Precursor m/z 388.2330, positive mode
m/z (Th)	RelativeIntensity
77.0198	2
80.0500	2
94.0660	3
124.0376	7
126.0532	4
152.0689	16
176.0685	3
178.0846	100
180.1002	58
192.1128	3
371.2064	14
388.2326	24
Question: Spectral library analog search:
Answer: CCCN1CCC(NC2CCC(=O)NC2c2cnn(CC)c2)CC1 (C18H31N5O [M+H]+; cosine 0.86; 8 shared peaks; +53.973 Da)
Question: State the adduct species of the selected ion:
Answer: [M+H]+
Question: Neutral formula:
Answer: C18H28F3N5O
Question: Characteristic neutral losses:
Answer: H3N (ammonia) to 371.2064
Question: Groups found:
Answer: lactam, secondary amine, tertiary amine, piperidine, pyrazole, trifluoromethyl
Question: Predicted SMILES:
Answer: CCn1cc(C2NC(=O)CCC2NC2CCN(CCC(F)(F)F)CC2)cn1
Question: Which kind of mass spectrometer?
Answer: Bruker timsTOF Pro 2
Question: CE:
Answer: stepped 20/40/60 eV
Question: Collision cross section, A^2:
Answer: 188.9
